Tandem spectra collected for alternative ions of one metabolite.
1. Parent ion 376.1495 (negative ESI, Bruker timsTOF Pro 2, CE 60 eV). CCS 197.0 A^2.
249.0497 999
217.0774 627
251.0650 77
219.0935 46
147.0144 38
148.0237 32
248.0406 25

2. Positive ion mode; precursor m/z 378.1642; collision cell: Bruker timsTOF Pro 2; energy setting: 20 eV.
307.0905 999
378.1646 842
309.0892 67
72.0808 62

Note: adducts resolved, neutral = 377.1568 from 376.1495 as [M-H]-; 377.1569 from 378.1642 as [M+H]+.
formula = C22H23N3OS
fragments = from the [M+H]+ precursor, 307.0905 C18H15N2OS+, 72.0808 C4H10N+
name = 2-[(4,5-diphenyl-1H-imidazol-2-yl)sulfanyl]-1-(pyrrolidin-1-yl)propan-1-one
smiles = CC(Sc1nc(-c2ccccc2)c(-c2ccccc2)[nH]1)C(=O)N1CCCC1
